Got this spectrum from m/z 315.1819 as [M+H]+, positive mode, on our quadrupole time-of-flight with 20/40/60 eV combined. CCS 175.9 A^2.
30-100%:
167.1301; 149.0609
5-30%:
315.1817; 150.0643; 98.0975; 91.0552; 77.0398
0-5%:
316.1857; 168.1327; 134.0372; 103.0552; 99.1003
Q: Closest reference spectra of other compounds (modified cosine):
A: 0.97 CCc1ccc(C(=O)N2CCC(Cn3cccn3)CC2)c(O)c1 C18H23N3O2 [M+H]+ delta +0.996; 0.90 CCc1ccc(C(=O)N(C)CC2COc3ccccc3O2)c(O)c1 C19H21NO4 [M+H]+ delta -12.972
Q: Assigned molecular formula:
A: C17H22N4O2
Q: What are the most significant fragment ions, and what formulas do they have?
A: 167.1301 C8H15N4+; 149.0609 C9H9O2+; 98.0975 C6H12N+
Q: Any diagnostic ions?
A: 91.0552 = benzyl/tropylium; 77.0398 = phenyl
Q: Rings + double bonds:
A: 9
Q: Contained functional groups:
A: amide; phenol; benzene ring; piperidine
Q: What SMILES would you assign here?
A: CCc1ccc(C(=O)N2CCC(Cn3cncn3)CC2)c(O)c1
